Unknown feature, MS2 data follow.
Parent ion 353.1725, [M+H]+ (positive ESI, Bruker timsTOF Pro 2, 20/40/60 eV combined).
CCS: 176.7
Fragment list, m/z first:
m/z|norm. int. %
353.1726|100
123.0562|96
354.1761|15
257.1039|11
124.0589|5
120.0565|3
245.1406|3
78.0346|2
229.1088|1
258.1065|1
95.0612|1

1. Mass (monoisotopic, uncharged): 352.1648
2. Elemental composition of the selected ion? C18H21N6O2+
3. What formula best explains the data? C18H20N6O2
4. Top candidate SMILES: Cc1cnn(C)c1C(=O)N1CCC(c2nc(-c3ccccn3)no2)CC1
